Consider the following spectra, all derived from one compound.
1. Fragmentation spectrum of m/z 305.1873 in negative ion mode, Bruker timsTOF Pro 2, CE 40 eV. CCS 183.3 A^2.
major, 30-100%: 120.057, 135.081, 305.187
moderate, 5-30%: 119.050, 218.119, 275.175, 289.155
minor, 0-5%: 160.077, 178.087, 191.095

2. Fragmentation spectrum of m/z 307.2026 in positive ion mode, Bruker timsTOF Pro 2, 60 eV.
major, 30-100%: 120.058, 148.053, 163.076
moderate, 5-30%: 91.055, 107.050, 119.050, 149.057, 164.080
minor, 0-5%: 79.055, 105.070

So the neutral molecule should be 306.1946 from 305.1873 as [M-H]-; 306.1953 from 307.2026 as [M+H]+.
{"formula": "C17H26N2O3", "fragments": "from the [M-H]- precursor, 289.155 C16H21N2O3-, 218.119 C13H16NO2-, 135.081 C9H11O-, 120.057 C8H8O-, 119.050 C8H7O-", "smiles": "CC(C)c1ccc(C(=O)NCC(C)N2CCOCC2)c(O)c1"}
